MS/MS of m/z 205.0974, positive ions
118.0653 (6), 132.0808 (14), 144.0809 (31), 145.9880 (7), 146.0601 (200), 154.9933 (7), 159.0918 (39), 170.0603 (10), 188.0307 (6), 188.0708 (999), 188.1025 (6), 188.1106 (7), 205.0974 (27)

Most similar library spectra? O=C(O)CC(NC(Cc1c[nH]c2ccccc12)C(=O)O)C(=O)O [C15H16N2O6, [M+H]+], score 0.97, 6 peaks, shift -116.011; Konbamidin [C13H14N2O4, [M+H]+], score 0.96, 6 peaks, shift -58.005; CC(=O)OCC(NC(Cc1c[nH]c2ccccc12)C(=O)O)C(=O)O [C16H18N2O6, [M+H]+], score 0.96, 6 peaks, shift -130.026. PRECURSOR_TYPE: [M+H]+. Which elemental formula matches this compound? C11H12N2O2. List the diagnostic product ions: 159.0918 = tryptophan immonium. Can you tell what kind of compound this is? Indolyl carboxylic acids and derivatives. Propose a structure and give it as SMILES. NC(Cc1c[nH]c2ccccc12)C(=O)O. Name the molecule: tryptophan. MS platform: Orbitrap ID-X. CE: NCE 15%.
